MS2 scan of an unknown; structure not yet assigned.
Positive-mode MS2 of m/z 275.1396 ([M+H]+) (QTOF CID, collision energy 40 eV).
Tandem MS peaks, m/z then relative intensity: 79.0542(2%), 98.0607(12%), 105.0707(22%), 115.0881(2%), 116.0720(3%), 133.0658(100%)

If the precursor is [M+H]+, then M = 275.1396 - 1.0073 = 274.1323 Da.
How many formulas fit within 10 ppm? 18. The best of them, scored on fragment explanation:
C8H18N8OS -0.4 ppm, 100%
C15H18N2O3 +2.1 ppm, 100%
C9H19N6O2P +5.9 ppm, 100%
Fragment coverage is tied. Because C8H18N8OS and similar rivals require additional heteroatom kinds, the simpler C15H18N2O3 is chosen (+2.1 ppm; RDBE 8).
Given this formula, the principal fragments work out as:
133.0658 C9H9O+, loss of C6H10N2O2
105.0707 C8H9+, loss of C7H10N2O3
98.0607 C5H8NO+, loss of C10H11NO2
Fragment-to-structure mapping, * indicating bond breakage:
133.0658 *C1CCc2cccc(O)c21
Result: 2-[1-(7-hydroxy-2,3-dihydro-1H-indene-1-carbonyl)azetidin-3-yl]acetamide | C15H18N2O3 | C1CC(C(=O)N2CC(CC(N)=O)C2)c2c(O)cccc21
